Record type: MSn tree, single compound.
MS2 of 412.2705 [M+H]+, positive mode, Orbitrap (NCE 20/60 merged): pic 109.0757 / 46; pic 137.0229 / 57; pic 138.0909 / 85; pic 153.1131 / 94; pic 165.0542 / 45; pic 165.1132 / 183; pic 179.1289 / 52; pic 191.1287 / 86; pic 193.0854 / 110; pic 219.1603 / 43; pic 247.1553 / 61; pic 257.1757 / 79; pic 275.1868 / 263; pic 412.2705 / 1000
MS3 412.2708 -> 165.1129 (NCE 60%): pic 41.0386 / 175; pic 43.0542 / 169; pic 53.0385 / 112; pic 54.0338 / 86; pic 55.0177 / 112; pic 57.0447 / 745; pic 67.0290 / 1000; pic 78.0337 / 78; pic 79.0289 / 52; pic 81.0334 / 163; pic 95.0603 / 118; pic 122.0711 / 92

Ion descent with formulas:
C23H34N5O2+ -(C15H21NO2)-> C8H13N4+
1. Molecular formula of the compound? C23H33N5O2
2. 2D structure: C(CC(=O)Nc1ccc(OCC)cc1)C1CCN(c2cc(NCCC)ncn2)CC1
